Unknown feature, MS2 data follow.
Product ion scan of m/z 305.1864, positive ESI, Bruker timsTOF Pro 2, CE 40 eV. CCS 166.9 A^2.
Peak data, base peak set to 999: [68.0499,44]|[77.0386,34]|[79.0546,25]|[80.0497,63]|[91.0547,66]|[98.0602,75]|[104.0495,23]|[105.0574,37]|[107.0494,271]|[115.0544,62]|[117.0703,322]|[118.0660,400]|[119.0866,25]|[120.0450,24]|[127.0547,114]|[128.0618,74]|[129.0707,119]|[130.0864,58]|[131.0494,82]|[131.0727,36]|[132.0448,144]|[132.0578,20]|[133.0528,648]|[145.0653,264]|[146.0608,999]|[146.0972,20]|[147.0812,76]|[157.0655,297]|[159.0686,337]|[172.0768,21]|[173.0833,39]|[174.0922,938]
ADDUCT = [M+H]+
FORMULA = C17H24N2O3
SMILES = COC1CC(CO)N(Cc2cccc(OCCCC#N)c2)C1
